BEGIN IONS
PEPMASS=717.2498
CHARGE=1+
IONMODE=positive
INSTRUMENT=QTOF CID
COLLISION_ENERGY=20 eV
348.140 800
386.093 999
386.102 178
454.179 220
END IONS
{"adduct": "[2M+Na]+", "formula": "C15H15F2N7O"}
